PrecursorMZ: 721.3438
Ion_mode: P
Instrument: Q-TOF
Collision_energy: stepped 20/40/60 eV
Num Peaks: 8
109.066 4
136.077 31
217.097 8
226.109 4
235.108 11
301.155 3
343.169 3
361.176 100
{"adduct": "[2M+H]+", "formula": "C19H24N2O5", "groups": "carboxylic acid, amide, lactam, methoxy, benzene ring", "smiles": "COc1ccc(N2CC(C(=O)NC3(CC(=O)O)CCCC3)CC2=O)cc1"}
